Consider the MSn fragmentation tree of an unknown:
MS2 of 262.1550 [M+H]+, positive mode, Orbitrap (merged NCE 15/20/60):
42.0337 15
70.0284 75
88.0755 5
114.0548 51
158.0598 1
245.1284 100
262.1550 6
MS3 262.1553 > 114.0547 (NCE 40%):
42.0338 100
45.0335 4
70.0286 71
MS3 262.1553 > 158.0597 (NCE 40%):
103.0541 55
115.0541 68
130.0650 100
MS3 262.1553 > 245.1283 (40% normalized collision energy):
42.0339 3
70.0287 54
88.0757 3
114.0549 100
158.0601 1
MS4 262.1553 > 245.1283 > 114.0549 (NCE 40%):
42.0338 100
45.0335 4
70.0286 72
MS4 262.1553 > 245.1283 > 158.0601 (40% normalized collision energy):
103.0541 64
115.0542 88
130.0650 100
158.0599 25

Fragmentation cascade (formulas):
C14H20N3O2+ -(C9H12N2)-> C5H8NO2+
C14H20N3O2+ -(C4H12N2O)-> C10H8NO+
C14H20N3O2+ -(H3N)-> C14H17N2O2+ -(C9H9N)-> C5H8NO2+
C14H20N3O2+ -(H3N)-> C14H17N2O2+ -(C4H9NO)-> C10H8NO+
Anyone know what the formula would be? C14H19N3O2. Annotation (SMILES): C1CN(C(=O)NC2Cc3ccccc3C2N)CCO1.
